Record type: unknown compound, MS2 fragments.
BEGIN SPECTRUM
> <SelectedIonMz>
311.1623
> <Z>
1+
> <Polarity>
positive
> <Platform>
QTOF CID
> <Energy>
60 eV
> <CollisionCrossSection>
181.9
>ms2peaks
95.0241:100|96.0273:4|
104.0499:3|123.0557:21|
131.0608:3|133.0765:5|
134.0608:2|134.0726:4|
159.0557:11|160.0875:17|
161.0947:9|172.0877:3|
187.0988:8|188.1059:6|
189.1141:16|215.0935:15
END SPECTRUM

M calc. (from [M+H]+): 311.1623 - 1.0073 = 310.1550 Da
Candidates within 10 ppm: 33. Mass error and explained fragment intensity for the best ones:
C13H19FN6O2 -1.1 ppm, 87%
C16H18N6O +2.6 ppm, 92%
C14H23N4O2P -2.7 ppm, 85%
C13H22N6OS -8.2 ppm, 85%
Formula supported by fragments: C16H18N6O, +2.6 ppm, RDBE 11.
Major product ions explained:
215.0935 C11H11N4O+, loss of C5H8N2
189.1141 C10H13N4+, loss of C6H6N2O
160.0875 C9H10N3+, loss of C7H9N3O
123.0557 C6H7N2O+, loss of C10H12N4
95.0241 C4H3N2O+, loss of C12H16N4
The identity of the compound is CCn1cc(C(=O)Nc2cccc(-c3nnc(C)n3C)c2)cn1, formula C16H18N6O.
